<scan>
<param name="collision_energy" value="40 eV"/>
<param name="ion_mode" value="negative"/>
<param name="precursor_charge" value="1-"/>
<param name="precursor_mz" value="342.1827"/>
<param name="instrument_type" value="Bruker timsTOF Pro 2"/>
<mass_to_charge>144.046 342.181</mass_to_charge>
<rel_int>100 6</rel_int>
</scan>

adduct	[M-H]-
formula	C19H25N3O3
fragments	144.046 C9H6NO-
smiles	COCCN1CCC(CNC(=O)c2cc(=O)c3ccccc3[nH]2)CC1
